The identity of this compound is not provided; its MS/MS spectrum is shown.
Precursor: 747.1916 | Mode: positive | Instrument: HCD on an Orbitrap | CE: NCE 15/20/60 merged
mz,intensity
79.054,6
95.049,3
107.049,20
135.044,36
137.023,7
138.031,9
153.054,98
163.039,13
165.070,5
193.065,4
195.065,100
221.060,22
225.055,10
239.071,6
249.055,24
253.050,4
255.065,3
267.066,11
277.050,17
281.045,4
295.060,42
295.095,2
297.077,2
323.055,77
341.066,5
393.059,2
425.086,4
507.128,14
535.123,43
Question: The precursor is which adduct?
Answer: [M+H]+
Question: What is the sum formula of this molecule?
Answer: C38H34O16
Question: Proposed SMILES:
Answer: C(=O)(OC(Cc1ccc(O)c(O)c1)C(=O)OC)C1c2c(C=CC(=O)OC(Cc3ccc(O)c(O)c3)C(=O)OC)ccc(O)c2OC1c1ccc(O)c(O)c1
Question: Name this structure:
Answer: Dimethyl lithospermate B
